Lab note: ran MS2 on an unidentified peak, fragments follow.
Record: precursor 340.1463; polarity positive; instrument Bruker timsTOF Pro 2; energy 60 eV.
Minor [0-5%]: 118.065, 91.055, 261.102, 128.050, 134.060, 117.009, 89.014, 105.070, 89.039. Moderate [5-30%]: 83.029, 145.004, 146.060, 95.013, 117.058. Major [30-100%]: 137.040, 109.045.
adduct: [M+H]+
formula: C19H18FN3O2
smiles: CNC(=O)Cn1ccc2ccc(NC(=O)c3cc(C)ccc3F)cc21
